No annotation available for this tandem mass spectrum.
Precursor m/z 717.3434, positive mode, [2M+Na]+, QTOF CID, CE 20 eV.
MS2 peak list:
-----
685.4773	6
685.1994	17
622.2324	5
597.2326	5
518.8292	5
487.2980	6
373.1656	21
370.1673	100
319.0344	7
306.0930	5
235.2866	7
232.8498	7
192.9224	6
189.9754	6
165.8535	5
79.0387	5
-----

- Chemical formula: C16H29NO5S
- Molecular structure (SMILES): C1(C(=O)OC)CC12CCN(S(=O)(=O)CC(CC(C)C)OC)CC2
